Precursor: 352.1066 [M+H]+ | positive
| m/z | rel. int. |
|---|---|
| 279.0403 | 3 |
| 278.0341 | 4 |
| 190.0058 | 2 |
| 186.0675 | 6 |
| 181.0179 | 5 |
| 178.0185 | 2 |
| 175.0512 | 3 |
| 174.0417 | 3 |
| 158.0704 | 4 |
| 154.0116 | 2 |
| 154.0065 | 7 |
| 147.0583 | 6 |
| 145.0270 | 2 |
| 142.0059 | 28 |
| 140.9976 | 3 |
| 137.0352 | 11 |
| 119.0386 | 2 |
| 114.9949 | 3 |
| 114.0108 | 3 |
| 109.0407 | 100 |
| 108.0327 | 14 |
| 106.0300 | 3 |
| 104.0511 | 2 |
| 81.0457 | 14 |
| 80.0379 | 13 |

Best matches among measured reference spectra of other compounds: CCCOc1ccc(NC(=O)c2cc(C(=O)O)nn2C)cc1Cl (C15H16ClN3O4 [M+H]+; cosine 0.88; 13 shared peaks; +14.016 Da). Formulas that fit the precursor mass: C16H18ClN3O4 (+2.1 ppm), C14H14F5N3O2 (-3.7 ppm), C15H15F2N5OS (+7.9 ppm); 95 CHNOPSFCl formulas within 10 ppm. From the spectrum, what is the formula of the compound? C16H18ClN3O4. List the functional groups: carboxylic acid, amide, benzene ring, pyrazole, aryl chloride. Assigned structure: CC(C)COc1ccc(NC(=O)c2cc(C(=O)O)nn2C)cc1Cl. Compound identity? 5-{[3-chloro-4-(2-methylpropoxy)phenyl]carbamoyl}-1-methyl-1H-pyrazole-3-carboxylic acid. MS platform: Bruker timsTOF Pro 2. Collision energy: 60 eV. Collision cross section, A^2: 186.7.
